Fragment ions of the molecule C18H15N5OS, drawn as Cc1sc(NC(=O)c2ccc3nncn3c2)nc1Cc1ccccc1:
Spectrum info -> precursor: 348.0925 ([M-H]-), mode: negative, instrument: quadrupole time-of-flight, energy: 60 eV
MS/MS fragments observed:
# mass/charge	intensity	assignment
118.0415	100	C6H4N3-
143.0366	80	C7H3N4-
186.0416	28
91.0309	28
88.0188	11
158.0465	4
89.0270	4
146.0210	4
116.0256	3	C6H2N3-
Collision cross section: 190.3
